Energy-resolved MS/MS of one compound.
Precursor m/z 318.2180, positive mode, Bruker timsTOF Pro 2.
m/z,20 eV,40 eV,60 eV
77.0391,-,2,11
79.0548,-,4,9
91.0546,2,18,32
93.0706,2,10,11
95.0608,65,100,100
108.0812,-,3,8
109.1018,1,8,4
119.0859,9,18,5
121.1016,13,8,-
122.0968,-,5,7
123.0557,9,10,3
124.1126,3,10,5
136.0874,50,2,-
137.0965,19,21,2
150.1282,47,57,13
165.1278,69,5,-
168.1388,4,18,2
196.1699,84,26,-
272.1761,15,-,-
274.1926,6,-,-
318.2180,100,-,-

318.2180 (C18H28N3O2+) is most intense at low collision energy but is overtaken by 95.0608 (C5H7N2+) at high collision energy.
Question: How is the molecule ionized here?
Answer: [M+H-CH3OH]+
Question: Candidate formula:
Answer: C19H31N3O3
Question: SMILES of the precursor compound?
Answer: CCOC1CC(N(C)C(=O)C(OC)c2cnn(C)c2)C12CCCCC2
